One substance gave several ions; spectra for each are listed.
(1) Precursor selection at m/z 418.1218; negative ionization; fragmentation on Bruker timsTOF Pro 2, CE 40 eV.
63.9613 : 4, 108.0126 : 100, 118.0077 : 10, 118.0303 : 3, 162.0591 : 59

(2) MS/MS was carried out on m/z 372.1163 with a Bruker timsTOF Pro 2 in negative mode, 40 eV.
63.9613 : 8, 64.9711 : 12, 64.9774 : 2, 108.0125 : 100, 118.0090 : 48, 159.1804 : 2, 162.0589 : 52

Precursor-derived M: 373.1236 from 418.1218 as [M+HCOO]-; 373.1236 from 372.1163 as [M-H]-.
Formula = C16H24ClN3O3S
Fragments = from the [M+HCOO]- precursor, 162.0591 C6H12NO2S-; 108.0126 C2H6NO2S-; 63.9613 O2S-
Smiles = CN(C)S(=O)(=O)C1CCCN(C(=O)NCCc2cccc(Cl)c2)C1
